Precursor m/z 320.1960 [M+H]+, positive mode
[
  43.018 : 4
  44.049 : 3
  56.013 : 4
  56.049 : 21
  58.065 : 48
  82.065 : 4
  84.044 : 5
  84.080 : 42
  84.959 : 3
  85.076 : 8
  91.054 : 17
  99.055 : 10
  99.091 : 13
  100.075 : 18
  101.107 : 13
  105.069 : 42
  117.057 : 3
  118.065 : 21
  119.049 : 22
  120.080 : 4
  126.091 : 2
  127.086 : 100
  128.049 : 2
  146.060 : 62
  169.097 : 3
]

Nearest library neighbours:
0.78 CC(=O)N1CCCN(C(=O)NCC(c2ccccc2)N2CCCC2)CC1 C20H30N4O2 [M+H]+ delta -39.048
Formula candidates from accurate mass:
C12H26ClN7O (0.0 ppm), C11H26N7O2P (+0.5 ppm), C12H25F4N3O2 (+1.4 ppm), C17H25N3O3 (-2.7 ppm); 9 CHNOPSFCl formulas within 5 ppm
Which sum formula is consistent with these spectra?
C17H25N3O3
For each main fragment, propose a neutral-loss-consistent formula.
146.060 C9H8NO+, 127.086 C6H11N2O+, 105.069 C8H9+, 84.080 C5H10N+, 58.065 C3H8N+
Is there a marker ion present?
91.054 = benzyl/tropylium
Proposed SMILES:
C1CCN(C(C)=O)CCN1C(=O)NCc1ccccc1COC
Which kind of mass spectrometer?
Orbitrap ID-X
Energy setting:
NCE 60%
